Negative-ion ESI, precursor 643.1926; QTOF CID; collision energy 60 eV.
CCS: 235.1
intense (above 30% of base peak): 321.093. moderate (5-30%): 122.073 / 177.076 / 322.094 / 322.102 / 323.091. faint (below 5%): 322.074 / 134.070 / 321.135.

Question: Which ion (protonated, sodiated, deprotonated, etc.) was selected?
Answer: [2M-H]-
Question: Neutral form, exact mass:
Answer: 322.0997
Question: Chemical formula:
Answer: C15H16ClFN4O
Question: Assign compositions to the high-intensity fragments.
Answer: 177.076 C8H9N4O-; 134.070 C7H8N3-
Question: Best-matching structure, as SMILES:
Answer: Cc1nc(C2CCN(C(=O)c3ccc(C)c(Cl)c3F)C2)n[nH]1
